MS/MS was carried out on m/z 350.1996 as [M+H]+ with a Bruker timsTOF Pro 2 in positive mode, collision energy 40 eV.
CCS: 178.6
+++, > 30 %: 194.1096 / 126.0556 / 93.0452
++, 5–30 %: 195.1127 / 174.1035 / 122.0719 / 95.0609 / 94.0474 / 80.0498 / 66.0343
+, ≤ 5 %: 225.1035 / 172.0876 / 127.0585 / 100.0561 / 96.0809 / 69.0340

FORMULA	C17H24FN5O2
RDBE	8
SMILES	CNC(=O)C1(C(=O)N(C)CC2CC(F)CN2Cc2cncnc2)CC1
